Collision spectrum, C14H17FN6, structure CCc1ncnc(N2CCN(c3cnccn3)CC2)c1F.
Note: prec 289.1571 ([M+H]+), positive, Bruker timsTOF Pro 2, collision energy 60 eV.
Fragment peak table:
strong, 30-100%: 126.059 [C6H7FN2+],79.030 [C4H3N2+],133.064,148.087 [C8H10N3+],141.083 | medium, 5-30%: 112.044 [C5H5FN2+],153.070,125.051 [C6H6FN2+]
